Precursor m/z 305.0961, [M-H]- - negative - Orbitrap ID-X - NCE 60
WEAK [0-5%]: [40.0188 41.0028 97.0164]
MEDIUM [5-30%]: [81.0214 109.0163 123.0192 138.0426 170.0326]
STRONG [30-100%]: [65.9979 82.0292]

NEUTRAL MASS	306.1038
FRAGMENTS	138.0426 C6H6N2O2-; 123.0192 C5H3N2O2-; 109.0163 C5H3NO2-; 82.0292 C4H4NO-; 81.0214 C4H3NO-; 65.9979 C3NO-; 41.0028 C2HO-; 40.0188 C2H2N-
FORMULA	C15H18N2O3S
SMILES	Cc1oncc1C(=O)NCC1(c2cccs2)CCOCC1
